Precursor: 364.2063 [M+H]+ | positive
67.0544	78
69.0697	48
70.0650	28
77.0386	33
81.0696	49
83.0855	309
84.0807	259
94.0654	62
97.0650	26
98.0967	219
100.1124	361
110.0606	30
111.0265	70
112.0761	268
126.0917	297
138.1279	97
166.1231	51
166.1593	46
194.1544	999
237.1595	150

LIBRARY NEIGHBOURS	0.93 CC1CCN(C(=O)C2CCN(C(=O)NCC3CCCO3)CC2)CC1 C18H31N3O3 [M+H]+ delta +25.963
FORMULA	C19H29N3O2S
FRAGMENTS	194.1544 C12H20NO+; 126.0917 C7H12NO+; 112.0761 C6H10NO+; 100.1124 C6H14N+; 83.0855 C6H11+
SMILES	CC1CCCN(C(=O)C2CCN(C(=O)NCCc3cccs3)CC2)C1
INSTRUMENT	Bruker timsTOF Pro 2
COLLISION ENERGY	60 eV
CCS	185.6
